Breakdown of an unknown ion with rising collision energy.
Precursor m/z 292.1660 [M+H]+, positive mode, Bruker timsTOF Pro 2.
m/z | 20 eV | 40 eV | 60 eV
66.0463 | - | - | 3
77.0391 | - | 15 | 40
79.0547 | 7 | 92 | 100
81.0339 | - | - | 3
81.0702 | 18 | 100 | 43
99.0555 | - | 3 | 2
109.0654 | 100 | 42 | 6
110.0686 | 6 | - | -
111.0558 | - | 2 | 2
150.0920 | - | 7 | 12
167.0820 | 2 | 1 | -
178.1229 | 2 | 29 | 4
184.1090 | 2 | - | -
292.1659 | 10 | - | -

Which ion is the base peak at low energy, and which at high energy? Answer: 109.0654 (C7H9O+) and 79.0547 (C6H7+), respectively.
formula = C15H21N3O3
smiles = CC(C(=O)NC1COCC1Oc1cnn(C)c1)=C1CCC1
name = 2-cyclobutylidene-N-[(3S,4S)-4-[(1-methyl-1H-pyrazol-4-yl)oxy]oxolan-3-yl]propanamide
